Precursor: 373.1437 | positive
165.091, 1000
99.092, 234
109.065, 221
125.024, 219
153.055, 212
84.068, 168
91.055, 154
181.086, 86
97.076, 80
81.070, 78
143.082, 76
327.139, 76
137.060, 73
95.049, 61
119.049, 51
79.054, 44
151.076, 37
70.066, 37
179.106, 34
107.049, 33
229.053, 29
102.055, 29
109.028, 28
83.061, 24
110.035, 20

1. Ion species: [M+H]+
2. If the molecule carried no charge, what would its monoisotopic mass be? 372.1355
3. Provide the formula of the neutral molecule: C16H24N2O6S
4. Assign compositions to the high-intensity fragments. 327.139 C15H23N2O4S+, 165.091 C10H13O2+, 143.082 C6H11N2O2+, 109.065 C7H9O+, 99.092 C5H11N2+, 97.076 C5H9N2+, 91.055 C7H7+, 84.068 C4H8N2+
5. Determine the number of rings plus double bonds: 6
6. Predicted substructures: carboxylic acid; tertiary amine; sulfonamide; benzene ring; piperazine
7. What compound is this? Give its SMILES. CCOc1ccc(S(=O)(=O)N2CCN(CC(=O)O)CC2)cc1OCC
8. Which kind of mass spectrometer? Bruker timsTOF Pro 2
9. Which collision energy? 40 eV
10. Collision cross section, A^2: 194.2
